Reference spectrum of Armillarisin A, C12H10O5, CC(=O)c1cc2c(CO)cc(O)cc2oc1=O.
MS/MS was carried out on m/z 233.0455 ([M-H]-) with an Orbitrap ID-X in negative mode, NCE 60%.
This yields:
mz  rel_int  Ion
133.0292  100  C8H5O2-
161.0240  59  C9H5O3-
203.0345  48  C11H7O4-
162.0319  23  C9H6O3-
89.0394  22
135.0448  22  C8H7O2-
83.0136  19
159.0448  19  C10H7O2-
